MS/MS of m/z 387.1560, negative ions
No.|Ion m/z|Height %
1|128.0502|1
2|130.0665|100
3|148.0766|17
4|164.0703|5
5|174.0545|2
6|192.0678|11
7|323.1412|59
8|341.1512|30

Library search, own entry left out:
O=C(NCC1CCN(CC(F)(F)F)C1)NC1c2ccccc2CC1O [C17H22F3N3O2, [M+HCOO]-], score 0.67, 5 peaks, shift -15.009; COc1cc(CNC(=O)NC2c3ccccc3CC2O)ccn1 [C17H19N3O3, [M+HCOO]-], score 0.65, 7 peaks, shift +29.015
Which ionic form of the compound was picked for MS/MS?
[M+HCOO]-
Predicted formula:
C19H22N2O4
Which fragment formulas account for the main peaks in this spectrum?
341.1512 C19H21N2O4-; 323.1412 C19H19N2O3-; 130.0665 C9H8N-
Which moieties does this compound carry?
alcohol; methoxy; urea; benzene ring
Please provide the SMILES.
COc1ccc(CNC(=O)NC2c3ccccc3CC2O)cc1OC
Which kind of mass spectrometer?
Bruker timsTOF Pro 2
Energy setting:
20/40/60 eV combined
Collision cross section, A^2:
194.4
